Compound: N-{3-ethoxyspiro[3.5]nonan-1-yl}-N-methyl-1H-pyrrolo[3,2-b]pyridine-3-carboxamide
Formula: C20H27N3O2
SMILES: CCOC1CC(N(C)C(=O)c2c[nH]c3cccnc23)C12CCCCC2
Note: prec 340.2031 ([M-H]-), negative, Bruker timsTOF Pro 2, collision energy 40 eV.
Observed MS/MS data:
mz <- c(117.0460, 143.0252, 144.0328, 174.0672, 200.0833, 268.1454, 294.1611, 340.2044)
int <- c(24, 4, 7, 7, 100, 7, 12, 19)
ion <- c("C7H5N2-", "C8H3N2O-", "C8H4N2O-", "C9H8N3O-", "C11H10N3O-", "C16H18N3O-", "C18H20N3O-", "C20H26N3O2-")
Collision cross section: 187.3
